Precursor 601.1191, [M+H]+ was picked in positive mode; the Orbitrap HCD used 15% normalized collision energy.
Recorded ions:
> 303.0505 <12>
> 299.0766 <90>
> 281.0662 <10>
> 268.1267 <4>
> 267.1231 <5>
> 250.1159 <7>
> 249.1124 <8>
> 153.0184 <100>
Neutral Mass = 600.1115
Precursor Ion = C28H25O15+
Fragments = 303.0505 C15H11O7+, 299.0766 C13H15O8+, 281.0662 C13H13O7+, 153.0184 C7H5O4+
Diagnostic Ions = 153.0184 = flavonoid A-ring RDA ion (1,3A+)
Formula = C28H24O15
Rdbe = 17
Class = Flavonoid glycosides
Groups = ester, phenol, alcohol, benzene ring
Smiles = CC1OC(Oc2c(-c3ccc(O)c(O)c3)oc3cc(O)cc(O)c3c2=O)C(O)C(OC(=O)c2cc(O)c(O)c(O)c2)C1O
Name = 3''-Galloylquercitrin
